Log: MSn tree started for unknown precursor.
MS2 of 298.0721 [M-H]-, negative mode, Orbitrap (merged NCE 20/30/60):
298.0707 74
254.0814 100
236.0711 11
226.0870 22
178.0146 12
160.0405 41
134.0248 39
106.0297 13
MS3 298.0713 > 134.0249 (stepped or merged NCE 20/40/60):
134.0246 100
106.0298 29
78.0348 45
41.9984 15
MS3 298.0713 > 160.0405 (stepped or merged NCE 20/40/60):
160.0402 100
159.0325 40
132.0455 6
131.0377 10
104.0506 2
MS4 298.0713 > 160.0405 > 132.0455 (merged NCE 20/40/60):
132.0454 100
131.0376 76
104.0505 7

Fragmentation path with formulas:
C16H12NO5- -(C9H8O3)-> C7H4NO2-
C16H12NO5- -(C7H6O3)-> C9H6NO2- -(CO)-> C8H6NO-
{"formula": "C16H13NO5", "smiles": "O=C(C=Cc1ccc(O)cc1)Nc1ccc(O)cc1C(=O)O", "name": "Avenanthramide A"}
